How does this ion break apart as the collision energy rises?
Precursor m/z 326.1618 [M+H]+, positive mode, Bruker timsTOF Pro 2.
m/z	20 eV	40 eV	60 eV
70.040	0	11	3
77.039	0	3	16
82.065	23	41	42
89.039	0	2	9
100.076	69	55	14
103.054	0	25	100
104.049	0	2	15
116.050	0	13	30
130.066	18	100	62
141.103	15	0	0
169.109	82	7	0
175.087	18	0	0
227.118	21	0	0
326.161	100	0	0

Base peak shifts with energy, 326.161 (C17H20N5O2+) first, then 103.054 (C8H7+) at the top of the ramp.
Q: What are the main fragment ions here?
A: 227.118 C14H15N2O+; 175.087 C10H11N2O+; 169.109 C7H13N4O+; 130.066 C9H8N+; 116.050 C8H6N+; 104.049 C7H6N+; 103.054 C8H7+; 100.076 C5H10NO+
Q: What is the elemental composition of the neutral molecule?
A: C17H19N5O2
Q: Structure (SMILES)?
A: N#Cc1ccc(CCC(=O)N2CCC(O)(Cn3ccnn3)C2)cc1
